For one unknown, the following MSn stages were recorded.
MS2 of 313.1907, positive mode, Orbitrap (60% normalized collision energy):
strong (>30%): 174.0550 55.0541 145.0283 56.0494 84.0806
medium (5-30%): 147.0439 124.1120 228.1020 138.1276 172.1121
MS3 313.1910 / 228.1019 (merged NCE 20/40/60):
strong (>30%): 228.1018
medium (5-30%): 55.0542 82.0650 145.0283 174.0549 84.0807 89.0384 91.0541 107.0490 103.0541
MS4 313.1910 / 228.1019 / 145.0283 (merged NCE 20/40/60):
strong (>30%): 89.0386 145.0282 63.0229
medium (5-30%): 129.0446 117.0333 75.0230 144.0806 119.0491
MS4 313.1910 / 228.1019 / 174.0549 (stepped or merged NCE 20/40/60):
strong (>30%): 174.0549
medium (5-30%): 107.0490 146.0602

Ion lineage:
C19H25N2O2+, minus C5H11N gives C14H14NO2+, minus C5H9N gives C9H5O2+
C19H25N2O2+, minus C5H11N gives C14H14NO2+, minus C4H6 gives C10H8NO2+
Which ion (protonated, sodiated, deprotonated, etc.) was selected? [M+H]+. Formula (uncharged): C19H24N2O2. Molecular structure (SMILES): O=c1cc(N2CCC(N3CCCCC3)CC2)c2ccccc2o1. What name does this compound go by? 4-(1',4-bipiperidin-1-yl)-2H-chromen-2-one.
